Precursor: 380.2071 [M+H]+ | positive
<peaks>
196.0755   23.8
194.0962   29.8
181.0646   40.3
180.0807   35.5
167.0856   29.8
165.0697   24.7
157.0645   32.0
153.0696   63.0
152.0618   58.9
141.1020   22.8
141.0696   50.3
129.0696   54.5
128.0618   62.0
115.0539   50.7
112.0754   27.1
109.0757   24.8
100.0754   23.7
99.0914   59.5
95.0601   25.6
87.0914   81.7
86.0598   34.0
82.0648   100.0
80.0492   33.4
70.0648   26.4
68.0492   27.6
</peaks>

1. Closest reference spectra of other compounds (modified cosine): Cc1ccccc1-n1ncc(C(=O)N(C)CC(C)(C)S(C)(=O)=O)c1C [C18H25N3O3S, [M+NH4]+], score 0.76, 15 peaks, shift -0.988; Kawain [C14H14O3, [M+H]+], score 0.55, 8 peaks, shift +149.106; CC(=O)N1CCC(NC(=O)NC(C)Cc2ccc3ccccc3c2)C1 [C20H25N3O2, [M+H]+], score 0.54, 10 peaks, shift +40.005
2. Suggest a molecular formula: C21H25N5O2
3. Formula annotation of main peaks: 153.0696 C12H9+, 87.0914 C4H11N2+, 82.0648 C5H8N+
4. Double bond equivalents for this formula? 12
5. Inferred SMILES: CC(=O)N1CCN(Cc2cn(CCOc3cccc4ccccc34)nn2)CC1
6. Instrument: Orbitrap ID-X
7. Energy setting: NCE 60
